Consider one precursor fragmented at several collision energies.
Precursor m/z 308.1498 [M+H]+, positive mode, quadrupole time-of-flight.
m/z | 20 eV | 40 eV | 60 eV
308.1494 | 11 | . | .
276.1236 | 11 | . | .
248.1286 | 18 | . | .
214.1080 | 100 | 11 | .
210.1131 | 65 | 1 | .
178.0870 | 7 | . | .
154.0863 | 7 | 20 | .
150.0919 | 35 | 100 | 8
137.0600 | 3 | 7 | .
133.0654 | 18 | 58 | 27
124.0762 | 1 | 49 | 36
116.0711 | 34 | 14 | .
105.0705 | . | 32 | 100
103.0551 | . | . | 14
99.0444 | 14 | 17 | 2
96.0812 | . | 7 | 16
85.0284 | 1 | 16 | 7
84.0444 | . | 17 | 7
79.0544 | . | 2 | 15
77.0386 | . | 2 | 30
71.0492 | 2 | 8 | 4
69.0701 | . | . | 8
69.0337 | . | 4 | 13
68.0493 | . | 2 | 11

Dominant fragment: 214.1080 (C10H16NO4+) at low energy, 105.0705 (C8H9+) at high energy.
{"formula": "C16H21NO5", "smiles": "COC(=O)C(C)(COc1ccccc1)NC(=O)C1CCOC1", "name": "methyl 2-methyl-2-[(oxolan-3-yl)formamido]-3-phenoxypropanoate"}
